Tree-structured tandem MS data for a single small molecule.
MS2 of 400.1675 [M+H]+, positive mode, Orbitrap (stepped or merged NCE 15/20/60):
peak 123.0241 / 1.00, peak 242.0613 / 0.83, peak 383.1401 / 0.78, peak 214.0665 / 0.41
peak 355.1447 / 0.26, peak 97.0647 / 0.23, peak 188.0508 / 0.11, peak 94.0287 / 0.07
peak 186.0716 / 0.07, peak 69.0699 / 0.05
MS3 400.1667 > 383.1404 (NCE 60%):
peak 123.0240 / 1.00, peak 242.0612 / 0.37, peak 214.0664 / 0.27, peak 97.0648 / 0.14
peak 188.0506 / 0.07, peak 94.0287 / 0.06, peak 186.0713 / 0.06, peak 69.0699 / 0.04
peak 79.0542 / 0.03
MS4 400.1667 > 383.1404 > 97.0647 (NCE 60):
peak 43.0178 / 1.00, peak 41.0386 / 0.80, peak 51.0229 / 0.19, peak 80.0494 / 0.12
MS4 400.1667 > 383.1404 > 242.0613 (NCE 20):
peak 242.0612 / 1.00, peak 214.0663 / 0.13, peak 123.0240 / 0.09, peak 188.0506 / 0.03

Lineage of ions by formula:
C21H23FN3O4+ -(H3N)-> C21H20FN2O4+ -(C15H11FN2O3)-> C6H9O+
C21H23FN3O4+ -(H3N)-> C21H20FN2O4+ -(C7H11NO2)-> C14H9FNO2+
{"formula": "C21H22FN3O4", "smiles": "NC(=O)C1(CNC(=O)c2cccc(NC(=O)c3ccc(F)cc3)c2)CCOCC1"}
